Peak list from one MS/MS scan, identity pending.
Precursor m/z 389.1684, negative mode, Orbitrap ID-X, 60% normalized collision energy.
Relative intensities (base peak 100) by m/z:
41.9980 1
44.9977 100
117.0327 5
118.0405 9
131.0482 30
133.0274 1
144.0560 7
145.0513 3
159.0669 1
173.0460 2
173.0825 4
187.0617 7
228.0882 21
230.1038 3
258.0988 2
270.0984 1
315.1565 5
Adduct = [M+HCOO]-
Neutral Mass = 344.1709
Precursor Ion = C16H21N8O4-
Fragments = 228.0882 C11H10N5O-
Formula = C15H20N8O2
Rdbe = 10
Groups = amide, tertiary amine, pyridine, piperazine
Smiles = CN(C)CC(=O)N1CCN(C(=O)c2ccc(-n3cnnn3)cn2)CC1
